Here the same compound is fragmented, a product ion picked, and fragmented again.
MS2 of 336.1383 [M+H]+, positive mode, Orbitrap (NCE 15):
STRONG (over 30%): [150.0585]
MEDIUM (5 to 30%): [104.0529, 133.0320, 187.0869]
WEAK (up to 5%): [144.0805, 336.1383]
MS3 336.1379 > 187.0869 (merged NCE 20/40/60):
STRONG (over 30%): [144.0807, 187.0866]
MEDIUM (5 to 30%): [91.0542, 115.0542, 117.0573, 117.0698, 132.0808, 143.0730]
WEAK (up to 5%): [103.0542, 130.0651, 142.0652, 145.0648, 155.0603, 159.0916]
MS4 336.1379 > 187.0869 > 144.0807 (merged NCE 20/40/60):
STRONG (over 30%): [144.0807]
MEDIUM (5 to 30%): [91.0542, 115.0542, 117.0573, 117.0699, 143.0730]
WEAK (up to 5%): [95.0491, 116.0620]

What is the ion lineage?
C16H22N3O3S+ -(C5H11NO2S)-> C11H11N2O+ -(CHNO)-> C10H10N+
Formula: C16H21N3O3S. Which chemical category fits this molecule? Organic acids and derivatives / Carboxylic acids and derivatives. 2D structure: CSCCC(NC(=O)NCCc1c[nH]c2ccccc12)C(=O)O.
